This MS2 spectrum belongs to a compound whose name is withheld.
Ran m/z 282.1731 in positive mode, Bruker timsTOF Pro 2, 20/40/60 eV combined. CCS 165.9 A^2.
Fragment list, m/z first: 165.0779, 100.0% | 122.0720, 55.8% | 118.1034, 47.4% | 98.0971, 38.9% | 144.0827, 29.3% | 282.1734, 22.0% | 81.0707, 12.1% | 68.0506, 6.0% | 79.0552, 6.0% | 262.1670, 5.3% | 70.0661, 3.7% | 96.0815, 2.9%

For [M+H]+ the neutral molecule weighs 282.1731 - 1.0073 = 281.1658.
Of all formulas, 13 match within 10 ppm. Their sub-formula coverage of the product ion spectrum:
C10H21F2N5O2 -1.8 ppm, 47%
C13H20FN5O +2.3 ppm, 100%
C11H25FN3O2P -3.6 ppm, 46%
C13H28FNS2 +3.9 ppm, 64%
C10H24FN5OS -9.7 ppm, 46%
Assigned: C13H20FN5O; ppm error +2.3; rings + double bonds 6.
Going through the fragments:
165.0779 C7H9N4O+, loss of C6H12FN
144.0827 C7H11FNO+, loss of C6H10N4
118.1034 C6H13FN+, loss of C7H8N4O
98.0971 C6H12N+, loss of C7H9FN4O
81.0707 C6H9+, loss of C7H12FN5O
Observed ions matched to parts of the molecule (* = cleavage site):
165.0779 *C(=O)NCc1nc(C2CC2)n[nH]1
144.0827 *C(=O)N1CCCC(C)(F)C1
118.1034 *N1CCCC(C)(F)C1
98.0971 *N1CCCC(*)(C)C1
Record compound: N-[(3-cyclopropyl-1H-1,2,4-triazol-5-yl)methyl]-3-fluoro-3-methylpiperidine-1-carboxamide [C13H20FN5O] CC1(F)CCCN(C(=O)NCc2nc(C3CC3)n[nH]2)C1
